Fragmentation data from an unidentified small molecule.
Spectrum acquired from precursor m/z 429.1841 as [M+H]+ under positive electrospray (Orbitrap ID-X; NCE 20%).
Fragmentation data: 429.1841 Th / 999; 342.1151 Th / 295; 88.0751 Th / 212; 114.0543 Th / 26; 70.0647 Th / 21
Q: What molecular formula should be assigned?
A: C21H22F2N6O2
Q: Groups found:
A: alcohol, urea, benzene ring, pyrrolidine, pyrazole, pyrimidine, aryl fluoride
Q: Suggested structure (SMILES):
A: O=C(Nc1cnn2ccc(N3CCCC3c3cc(F)ccc3F)nc12)N1CCC(O)C1
Q: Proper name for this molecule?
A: Larotrectinib
